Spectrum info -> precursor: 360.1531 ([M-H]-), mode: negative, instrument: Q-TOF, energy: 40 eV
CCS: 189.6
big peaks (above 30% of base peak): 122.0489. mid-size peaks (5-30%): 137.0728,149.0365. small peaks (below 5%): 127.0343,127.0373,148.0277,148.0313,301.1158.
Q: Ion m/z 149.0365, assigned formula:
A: C7H5N2O2-
Q: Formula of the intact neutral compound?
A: C19H21F2N3O2
Q: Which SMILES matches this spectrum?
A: COc1ccc(NC(=O)N2CCCC(c3cc(F)ccc3F)C2)c(C)n1
